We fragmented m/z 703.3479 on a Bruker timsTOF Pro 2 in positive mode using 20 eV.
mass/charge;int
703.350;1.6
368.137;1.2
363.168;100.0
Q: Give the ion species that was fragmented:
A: [2M+Na]+
Q: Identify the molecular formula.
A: C20H24N2O3
Q: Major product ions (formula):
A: 363.168 C20H24N2NaO3+
